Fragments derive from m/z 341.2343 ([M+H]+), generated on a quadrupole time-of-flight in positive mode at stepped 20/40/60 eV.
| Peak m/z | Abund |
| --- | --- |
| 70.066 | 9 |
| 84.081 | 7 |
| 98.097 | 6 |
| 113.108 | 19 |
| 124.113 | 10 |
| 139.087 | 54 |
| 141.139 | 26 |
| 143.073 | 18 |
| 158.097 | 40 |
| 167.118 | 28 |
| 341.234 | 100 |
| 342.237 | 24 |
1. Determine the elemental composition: C20H28N4O
2. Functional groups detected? tertiary amine; urea; benzene ring; indole; pyrrolidine
3. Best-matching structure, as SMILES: c12cc(C)ccc1c(CCNC(=O)N1CCC(N3CCCC3)C1)c[nH]2
